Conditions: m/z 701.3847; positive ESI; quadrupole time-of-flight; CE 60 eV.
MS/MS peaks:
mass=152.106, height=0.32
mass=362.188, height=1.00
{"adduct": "[2M+Na]+", "formula": "C17H29N3O2S", "precursor_ion": "C34H58N6NaO4S2+", "fragments": "152.106 C7H15NNaO+", "groups": "alcohol, urea, thiazole", "smiles": "CN(CC1CCCC1O)C(=O)NCCc1csc(C(C)(C)C)n1"}
